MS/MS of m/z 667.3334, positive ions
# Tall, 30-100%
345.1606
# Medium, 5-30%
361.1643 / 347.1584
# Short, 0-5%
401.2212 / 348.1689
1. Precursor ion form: [2M+Na]+
2. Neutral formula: C17H26N2O2S
3. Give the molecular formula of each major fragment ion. 345.1606 C17H26N2NaO2S+
4. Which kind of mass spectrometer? Bruker timsTOF Pro 2
5. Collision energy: 20/40/60 eV combined
6. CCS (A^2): 269.7
